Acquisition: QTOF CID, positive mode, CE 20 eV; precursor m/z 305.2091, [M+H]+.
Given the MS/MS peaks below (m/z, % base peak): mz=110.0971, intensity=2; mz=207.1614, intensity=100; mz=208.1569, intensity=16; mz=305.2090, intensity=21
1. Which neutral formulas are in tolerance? C15H24N6O (+2.2 ppm), C13H29N4O2P (-3.3 ppm), C14H29ClN4O (-3.8 ppm), C10H24F4N6 (+6.5 ppm), C14H28N2O5 (+6.6 ppm); 13 CHNOPSFCl formulas within 10 ppm
2. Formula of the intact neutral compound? C15H24N6O
3. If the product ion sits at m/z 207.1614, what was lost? C4H6N2O
4. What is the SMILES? c1(C)nc(C)n(CC2CCCN(Cc3nc(CC)no3)C2)n1
